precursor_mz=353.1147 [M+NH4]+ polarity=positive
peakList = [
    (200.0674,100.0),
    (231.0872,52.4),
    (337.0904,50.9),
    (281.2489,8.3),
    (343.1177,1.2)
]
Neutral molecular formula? C14H16F3NO3S
Determine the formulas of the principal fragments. 200.0674 C10H9F3N+
Q: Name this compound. 4-(cyclopropanesulfonyl)-2-[2-(trifluoromethyl)phenyl]morpholine
Which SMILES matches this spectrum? O=S(=O)(C1CC1)N1CCOC(c2ccccc2C(F)(F)F)C1
MS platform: Bruker timsTOF Pro 2
Energy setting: 20 eV
Collision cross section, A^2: 250.6
